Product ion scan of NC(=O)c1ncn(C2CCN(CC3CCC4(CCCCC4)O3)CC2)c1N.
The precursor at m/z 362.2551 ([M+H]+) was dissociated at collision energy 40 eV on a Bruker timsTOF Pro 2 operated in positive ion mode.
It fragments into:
data <- data.frame(mz_array = c(84.0813, 93.0699, 96.0818, 98.0972, 107.0863, 122.0975, 135.1175, 140.1085, 194.1542, 205.1096, 218.1911, 236.2019, 345.2302, 362.2565),
  intensity_array = c(2.5, 2.8, 3.1, 5.0, 2.3, 7.0, 6.3, 5.6, 5.6, 3.7, 5.2, 100.0, 5.3, 2.1))
